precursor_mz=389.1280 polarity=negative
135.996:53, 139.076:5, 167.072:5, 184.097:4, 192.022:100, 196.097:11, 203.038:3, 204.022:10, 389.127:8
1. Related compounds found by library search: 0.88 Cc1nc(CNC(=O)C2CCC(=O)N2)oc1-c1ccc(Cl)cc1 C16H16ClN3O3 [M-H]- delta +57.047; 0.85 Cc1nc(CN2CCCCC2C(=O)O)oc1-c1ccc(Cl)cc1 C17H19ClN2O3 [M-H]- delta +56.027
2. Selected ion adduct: [M-H]-
3. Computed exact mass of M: 390.1346
4. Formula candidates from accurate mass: C20H23ClN2O4 (+1.6 ppm), C14H27FO9S (-1.8 ppm), C19H23F4O2P (-4.9 ppm), C16H18F4N4O3 (+9.7 ppm); 141 CHNOPSFCl formulas within 10 ppm
5. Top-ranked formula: C20H23ClN2O4
6. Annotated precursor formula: C20H22ClN2O4-
7. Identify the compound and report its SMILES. Cc1nc(CNC(=O)CC2CCC(C(=O)O)CC2)oc1-c1ccc(Cl)cc1
8. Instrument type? Bruker timsTOF Pro 2
9. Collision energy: 40 eV
10. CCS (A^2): 194.7
